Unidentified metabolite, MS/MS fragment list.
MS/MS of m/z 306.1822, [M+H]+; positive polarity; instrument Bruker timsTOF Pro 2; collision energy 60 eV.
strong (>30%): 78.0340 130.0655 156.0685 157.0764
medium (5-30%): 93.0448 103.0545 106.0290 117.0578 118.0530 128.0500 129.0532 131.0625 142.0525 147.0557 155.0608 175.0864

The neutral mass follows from [M+H]+ as 306.1822 - 1.0073 = 305.1749 Da.
17 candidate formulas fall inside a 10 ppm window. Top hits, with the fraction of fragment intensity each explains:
C16H23N3O3 +3.2 ppm, 90%
C14H20FN7 -4.9 ppm, 83%
C10H24N7O2P +6.6 ppm, 43%
C9H20FN9O2 +8.3 ppm, 70%
Anyone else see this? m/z 129.0532 fits C6H9O3+ from C16H23N3O3 but nothing from C14H20FN7.
Formula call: C16H23N3O3 | +3.2 ppm | RDBE 7
Can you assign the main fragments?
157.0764 C10H9N2+, loss of C6H15NO3
156.0685 C10H8N2+, loss of C6H16NO3
131.0625 C8H7N2+, loss of C8H17NO3
130.0655 C9H8N+, loss of C7H16N2O3
78.0340 C5H4N+, loss of C11H20N2O3
The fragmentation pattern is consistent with C1CCCN1c1ncccc1C(=O)NC(CC(C)C)C(=O)O, formula C16H23N3O3.
Other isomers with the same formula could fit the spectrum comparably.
